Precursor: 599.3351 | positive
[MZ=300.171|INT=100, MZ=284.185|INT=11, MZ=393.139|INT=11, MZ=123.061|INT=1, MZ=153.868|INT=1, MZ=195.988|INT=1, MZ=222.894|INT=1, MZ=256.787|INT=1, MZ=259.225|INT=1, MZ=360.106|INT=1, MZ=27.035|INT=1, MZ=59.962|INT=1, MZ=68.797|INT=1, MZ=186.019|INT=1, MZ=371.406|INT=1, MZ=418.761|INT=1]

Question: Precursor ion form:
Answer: [2M+H]+
Question: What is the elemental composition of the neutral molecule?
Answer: C17H21N3O2
Question: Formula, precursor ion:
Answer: C34H43N6O4+
Question: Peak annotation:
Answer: 300.171 C17H22N3O2+
Question: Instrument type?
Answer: Bruker timsTOF Pro 2
Question: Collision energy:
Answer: 20 eV
Question: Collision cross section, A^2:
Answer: 296.7
